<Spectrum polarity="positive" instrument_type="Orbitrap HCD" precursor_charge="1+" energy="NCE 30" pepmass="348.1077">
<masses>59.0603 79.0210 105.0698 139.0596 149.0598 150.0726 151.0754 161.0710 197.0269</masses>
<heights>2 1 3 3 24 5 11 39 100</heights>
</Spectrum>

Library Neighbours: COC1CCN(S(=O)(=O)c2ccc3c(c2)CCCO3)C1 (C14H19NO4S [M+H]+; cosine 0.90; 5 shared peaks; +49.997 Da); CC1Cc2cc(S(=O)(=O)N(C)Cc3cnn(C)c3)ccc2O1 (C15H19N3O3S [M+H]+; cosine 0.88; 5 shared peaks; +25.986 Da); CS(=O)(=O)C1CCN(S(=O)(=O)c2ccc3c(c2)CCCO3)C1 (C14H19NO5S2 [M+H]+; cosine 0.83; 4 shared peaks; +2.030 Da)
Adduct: [M+H]+
Candidate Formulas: C15H19F2NO4S (+0.4 ppm), C13H21F4NOS2 (+1.0 ppm), C18H21NO2S2 (-2.7 ppm); 42 CHNOPSFCl formulas within 5 ppm
Formula: C15H19F2NO4S
Fragments: 197.0269 C9H9O3S+; 150.0726 C6H10F2NO+
Groups: sulfonamide, benzene ring, morpholine
Smiles: O=S(=O)(c1ccc2c(c1)CCCO2)N1CCOCC1CC(F)F
